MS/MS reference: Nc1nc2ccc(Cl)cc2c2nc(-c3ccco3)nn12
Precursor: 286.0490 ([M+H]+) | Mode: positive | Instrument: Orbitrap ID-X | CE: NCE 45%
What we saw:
81.0447:5 82.0288:5 109.0397:25 151.0059:4 178.0169:79 179.0248:4 196.0275:13 205.0279:100[C9H6ClN4+] 223.0858:3[C12H9N5+] 231.0436:7 257.0466:2[C12H8ClN5+] 258.0545:6[C12H9ClN5+] 286.0495:35[C13H9ClN5O+]
